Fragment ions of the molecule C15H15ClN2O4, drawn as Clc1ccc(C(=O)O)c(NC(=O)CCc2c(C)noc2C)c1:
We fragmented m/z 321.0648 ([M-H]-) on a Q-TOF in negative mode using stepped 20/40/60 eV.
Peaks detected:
dominant [30-100%]	109.030	126.012	150.056	170.001	277.075	321.066
intermediate [5-30%]	83.051	106.067	124.077
minor [0-5%]	108.046
